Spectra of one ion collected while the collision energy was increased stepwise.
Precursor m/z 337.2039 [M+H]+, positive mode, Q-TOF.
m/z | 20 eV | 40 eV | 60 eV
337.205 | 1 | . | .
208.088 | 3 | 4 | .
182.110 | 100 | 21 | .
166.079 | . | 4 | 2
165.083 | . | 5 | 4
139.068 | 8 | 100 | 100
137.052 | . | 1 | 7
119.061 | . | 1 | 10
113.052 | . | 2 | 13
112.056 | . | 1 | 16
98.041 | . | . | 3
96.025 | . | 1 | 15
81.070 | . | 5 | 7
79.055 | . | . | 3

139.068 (C7H8FN2+) becomes the base peak at high energy, while 182.110 (C9H13FN3+) holds that role at low energy.
1. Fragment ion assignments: 182.110 C9H13FN3+, 139.068 C7H8FN2+, 113.052 C5H6FN2+, 96.025 C5H3FN+
2. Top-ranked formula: C17H25FN4O2
3. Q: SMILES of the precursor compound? COC1CCC(NC(=O)N2CCN(c3ncccc3F)CC2)CC1
